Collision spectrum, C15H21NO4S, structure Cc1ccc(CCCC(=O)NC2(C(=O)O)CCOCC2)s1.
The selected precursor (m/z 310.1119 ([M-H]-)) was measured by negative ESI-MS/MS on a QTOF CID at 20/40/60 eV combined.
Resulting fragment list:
Strong [above 30% of base peak]: 144.0665,310.1118. Medium [5-30%]: 142.0874,266.1229. Weak [below 5%]: 112.0761,154.0872.
